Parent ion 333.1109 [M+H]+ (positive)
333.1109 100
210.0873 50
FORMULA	C16H17ClN4O2
GROUPS	amide, benzene ring, morpholine, aryl chloride
SMILES	C1COCCN1c1ccc(C(=O)Nc2ccc(C)c(Cl)c2)nn1
INSTRUMENT	Orbitrap ID-X
COLLISION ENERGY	20% (normalized)
